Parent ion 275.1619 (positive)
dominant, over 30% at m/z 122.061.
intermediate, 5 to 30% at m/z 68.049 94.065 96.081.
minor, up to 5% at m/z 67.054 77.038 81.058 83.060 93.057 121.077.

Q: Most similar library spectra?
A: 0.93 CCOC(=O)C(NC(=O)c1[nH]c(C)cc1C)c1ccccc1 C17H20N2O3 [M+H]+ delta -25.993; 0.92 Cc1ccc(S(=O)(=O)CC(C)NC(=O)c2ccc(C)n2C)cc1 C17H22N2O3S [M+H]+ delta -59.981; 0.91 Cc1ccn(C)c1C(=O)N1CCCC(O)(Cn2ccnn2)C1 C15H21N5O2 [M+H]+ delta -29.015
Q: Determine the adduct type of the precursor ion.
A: [M+H]+
Q: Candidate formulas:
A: C13H18N6O (+1.5 ppm), C12H23ClN4O (-5.2 ppm), C7H20F2N6O3 (-6.8 ppm), C15H24F2S (-7.5 ppm), C15H27ClS (+8.8 ppm); 14 CHNOPSFCl formulas within 10 ppm
Q: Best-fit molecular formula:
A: C13H18N6O
Q: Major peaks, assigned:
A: 122.061 C7H8NO+; 96.081 C6H10N+; 94.065 C6H8N+; 68.049 C4H6N+
Q: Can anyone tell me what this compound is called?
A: 1,5-dimethyl-N-[(3R,4S)-4-(1H-1,2,3-triazol-1-yl)pyrrolidin-3-yl]-1H-pyrrole-2-carboxamide
Q: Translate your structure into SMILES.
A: Cc1ccc(C(=O)NC2CNCC2n2ccnn2)n1C
Q: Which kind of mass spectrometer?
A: Bruker timsTOF Pro 2
Q: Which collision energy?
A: 40 eV
Q: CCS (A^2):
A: 162.3
